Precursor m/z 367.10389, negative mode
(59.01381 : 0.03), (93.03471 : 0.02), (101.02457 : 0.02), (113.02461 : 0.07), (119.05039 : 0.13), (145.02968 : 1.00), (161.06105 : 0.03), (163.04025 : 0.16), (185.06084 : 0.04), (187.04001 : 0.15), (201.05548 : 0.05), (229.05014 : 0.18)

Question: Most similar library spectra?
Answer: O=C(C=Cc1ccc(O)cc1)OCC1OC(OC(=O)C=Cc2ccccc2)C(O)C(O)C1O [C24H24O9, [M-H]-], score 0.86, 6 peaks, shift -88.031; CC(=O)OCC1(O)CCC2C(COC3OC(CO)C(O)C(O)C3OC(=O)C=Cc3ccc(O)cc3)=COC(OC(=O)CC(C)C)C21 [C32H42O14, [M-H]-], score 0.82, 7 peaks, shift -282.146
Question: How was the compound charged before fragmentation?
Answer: [M-H]-
Question: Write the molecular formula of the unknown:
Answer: C17H20O9
Question: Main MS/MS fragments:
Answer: 229.05014 C13H9O4-; 187.04001 C11H7O3-; 163.04025 C9H7O3-; 145.02968 C9H5O2-; 119.05039 C8H7O-
Question: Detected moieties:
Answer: ester, phenol, alcohol, benzene ring
Question: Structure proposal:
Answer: CC(=O)OC1C(O)C(CO)OC(O)C1OC(=O)C=Cc1ccc(O)cc1
Question: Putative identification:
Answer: [4-acetyloxy-2,5-dihydroxy-6-(hydroxymethyl)oxan-3-yl] (E)-3-(4-hydroxyphenyl)prop-2-enoate
Question: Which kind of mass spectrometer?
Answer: Orbitrap ID-X
Question: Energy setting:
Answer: NCE 30%
